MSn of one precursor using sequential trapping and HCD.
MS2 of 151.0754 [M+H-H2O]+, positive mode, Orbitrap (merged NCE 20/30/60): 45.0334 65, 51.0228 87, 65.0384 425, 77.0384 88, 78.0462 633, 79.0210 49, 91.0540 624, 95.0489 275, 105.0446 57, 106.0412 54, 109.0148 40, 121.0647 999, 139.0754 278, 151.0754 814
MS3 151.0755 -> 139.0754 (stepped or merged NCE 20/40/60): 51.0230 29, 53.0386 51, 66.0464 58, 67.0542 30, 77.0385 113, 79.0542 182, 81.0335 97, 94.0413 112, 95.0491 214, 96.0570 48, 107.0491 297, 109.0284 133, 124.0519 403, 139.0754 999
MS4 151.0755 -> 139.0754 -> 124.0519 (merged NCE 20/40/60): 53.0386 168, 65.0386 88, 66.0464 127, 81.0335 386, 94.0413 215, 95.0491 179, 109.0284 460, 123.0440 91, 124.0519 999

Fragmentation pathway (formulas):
C9H11O2+ -(C)-> C8H11O2+ -(CH3)-> C7H8O2+
formula	C9H12O3
class	Benzene and substituted derivatives / Methoxybenzenes
smiles	COc1ccc(CO)c(OC)c1
name	2,4-Dimethoxybenzyl alcohol
